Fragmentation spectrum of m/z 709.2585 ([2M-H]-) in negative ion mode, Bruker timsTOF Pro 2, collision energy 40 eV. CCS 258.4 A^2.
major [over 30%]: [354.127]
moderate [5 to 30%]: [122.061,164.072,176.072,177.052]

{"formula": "C19H18FN3O3", "fragments": "176.072 C10H10NO2-; 164.072 C9H10NO2-; 122.061 C7H8NO-", "smiles": "c1(F)ccc(-c2noc(CCCC(=O)Nc3ccc(C)cc3O)n2)cc1", "name": "4-[3-(4-fluorophenyl)-1,2,4-oxadiazol-5-yl]-N-(2-hydroxy-4-methylphenyl)butanamide"}
